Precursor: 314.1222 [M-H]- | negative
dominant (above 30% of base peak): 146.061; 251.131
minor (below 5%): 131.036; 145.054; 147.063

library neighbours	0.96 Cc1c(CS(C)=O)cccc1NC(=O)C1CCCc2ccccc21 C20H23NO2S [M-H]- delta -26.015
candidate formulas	C18H21NO2S (+0.6 ppm), C9H20F2N5O3P (+7.3 ppm), C10H26ClN5S2 (-7.4 ppm), C10H17F4N5O2 (-7.5 ppm), C16H20F3NS (+8.3 ppm); 41 CHNOPSFCl formulas within 10 ppm
formula	C18H21NO2S
precursor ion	C18H20NO2S-
fragments	251.131 C17H17NO-; 146.061 C9H8NO-; 131.036 C8H5NO-
rdbe	9
smiles	Cc1cccc(CC(=O)Nc2cccc(CS(C)=O)c2C)c1
name	N-[3-(methanesulfinylmethyl)-2-methylphenyl]-2-(3-methylphenyl)acetamide
instrument	Bruker timsTOF Pro 2
collision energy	20/40/60 eV combined
ccs	191.1
